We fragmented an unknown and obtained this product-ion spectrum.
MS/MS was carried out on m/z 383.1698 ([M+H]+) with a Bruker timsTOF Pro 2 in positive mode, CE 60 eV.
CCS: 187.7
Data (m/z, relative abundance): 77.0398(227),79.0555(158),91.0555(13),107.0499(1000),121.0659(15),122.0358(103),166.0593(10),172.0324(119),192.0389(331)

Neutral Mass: 382.1617
Precursor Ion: C18H22F3N4O2+
Formula: C18H21F3N4O2
Rdbe: 9
Groups: urea; benzene ring; pyrazole; trifluoromethyl
Name: 1-{[2-(cyclopentyloxy)phenyl]methyl}-3-[1-(2,2,2-trifluoroethyl)-1H-pyrazol-3-yl]urea
Smiles: O=C(NCc1ccccc1OC1CCCC1)Nc1ccn(CC(F)(F)F)n1
